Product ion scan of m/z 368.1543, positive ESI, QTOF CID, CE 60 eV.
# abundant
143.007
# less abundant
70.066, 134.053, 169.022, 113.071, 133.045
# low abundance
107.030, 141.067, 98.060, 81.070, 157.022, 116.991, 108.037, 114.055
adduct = [M+H]+
formula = C18H23ClFN3O2
smiles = NC(=O)N1CCCC1C(=O)NCC1(c2cccc(Cl)c2F)CCCC1
name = (2S)-N2-{[1-(3-chloro-2-fluorophenyl)cyclopentyl]methyl}pyrrolidine-1,2-dicarboxamide
